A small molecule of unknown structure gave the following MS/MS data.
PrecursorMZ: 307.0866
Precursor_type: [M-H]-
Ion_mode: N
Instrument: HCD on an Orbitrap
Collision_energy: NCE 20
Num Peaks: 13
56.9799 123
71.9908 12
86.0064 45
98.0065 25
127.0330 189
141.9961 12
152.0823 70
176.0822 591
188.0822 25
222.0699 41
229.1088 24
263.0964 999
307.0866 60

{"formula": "C13H16N4O3S", "smiles": "Cc1nn(C)c(C)c1C(=O)NCCc1nc(C(=O)O)cs1"}
